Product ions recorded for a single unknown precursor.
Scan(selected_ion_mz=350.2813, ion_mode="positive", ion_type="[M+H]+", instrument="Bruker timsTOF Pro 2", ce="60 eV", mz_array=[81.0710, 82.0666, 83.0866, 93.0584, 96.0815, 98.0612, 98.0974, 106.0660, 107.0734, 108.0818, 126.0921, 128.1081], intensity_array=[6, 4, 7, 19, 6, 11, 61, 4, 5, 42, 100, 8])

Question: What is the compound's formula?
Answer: C20H35N3O2
Question: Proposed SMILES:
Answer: CN1CCC(C(=O)NC2CCCCC2NC(=O)C2CCCCC2)CC1
